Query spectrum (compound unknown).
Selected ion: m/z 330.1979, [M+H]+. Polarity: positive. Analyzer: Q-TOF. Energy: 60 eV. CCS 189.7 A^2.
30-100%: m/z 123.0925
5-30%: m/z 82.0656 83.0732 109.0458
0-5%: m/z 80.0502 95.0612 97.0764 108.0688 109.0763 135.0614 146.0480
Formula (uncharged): C19H24FN3O
Molecular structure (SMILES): Cc1n[nH]c(C)c1C(C)C(=O)N1CC(c2ccc(F)cc2)CC1C
Give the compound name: 2-(3,5-dimethyl-1H-pyrazol-4-yl)-1-[4-(4-fluorophenyl)-2-methylpyrrolidin-1-yl]propan-1-one
